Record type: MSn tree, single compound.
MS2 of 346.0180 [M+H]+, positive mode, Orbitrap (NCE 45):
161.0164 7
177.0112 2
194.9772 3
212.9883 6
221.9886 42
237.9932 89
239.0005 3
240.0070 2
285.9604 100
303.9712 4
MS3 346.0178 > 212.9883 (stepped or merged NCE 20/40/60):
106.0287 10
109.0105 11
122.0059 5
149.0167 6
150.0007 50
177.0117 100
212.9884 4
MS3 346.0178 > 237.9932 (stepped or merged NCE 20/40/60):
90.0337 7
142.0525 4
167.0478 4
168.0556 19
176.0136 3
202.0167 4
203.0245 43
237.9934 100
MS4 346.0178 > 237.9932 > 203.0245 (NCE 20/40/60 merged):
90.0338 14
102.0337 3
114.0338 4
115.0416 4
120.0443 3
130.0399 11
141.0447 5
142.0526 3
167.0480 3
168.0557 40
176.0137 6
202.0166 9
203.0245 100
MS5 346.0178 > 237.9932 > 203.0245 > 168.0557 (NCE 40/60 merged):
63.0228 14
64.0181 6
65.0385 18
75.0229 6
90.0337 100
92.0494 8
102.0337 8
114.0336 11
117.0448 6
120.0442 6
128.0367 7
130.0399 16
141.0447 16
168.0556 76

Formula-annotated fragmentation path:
C13H14Cl2N3O2S+ -(C3H8O2S)-> C10H6Cl2N3+ -(Cl)-> C10H6ClN3+ -(Cl)-> C10H6N3+
{"formula": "C13H13Cl2N3O2S", "smiles": "CC(C)S(=O)(=O)c1ccccc1Nc1nc(Cl)ncc1Cl"}
